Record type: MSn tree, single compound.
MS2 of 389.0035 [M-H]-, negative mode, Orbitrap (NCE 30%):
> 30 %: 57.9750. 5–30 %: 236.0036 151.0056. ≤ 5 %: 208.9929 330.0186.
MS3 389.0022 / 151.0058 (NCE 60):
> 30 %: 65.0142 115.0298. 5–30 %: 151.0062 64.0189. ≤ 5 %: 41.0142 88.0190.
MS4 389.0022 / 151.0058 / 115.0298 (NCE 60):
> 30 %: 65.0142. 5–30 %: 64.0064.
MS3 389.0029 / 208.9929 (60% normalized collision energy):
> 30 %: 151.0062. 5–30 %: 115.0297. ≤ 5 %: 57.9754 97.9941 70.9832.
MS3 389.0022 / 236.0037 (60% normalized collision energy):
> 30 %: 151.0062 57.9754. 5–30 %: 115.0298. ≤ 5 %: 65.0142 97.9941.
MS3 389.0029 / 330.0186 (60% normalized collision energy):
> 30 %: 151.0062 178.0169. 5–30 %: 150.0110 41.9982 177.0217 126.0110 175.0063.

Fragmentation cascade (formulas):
C17H11Cl2N4OS-, minus C10H7ClN2OS gives C7H4ClN2-, minus ClH gives C7H3N2-
C17H11Cl2N4OS-, minus CHNS gives C16H10Cl2N3O-
Question: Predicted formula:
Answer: C17H12Cl2N4OS
Question: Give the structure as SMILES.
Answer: O=C1CN2NC(=S)N(c3ccc(Cl)cc3)C2=CN1c1ccc(Cl)cc1
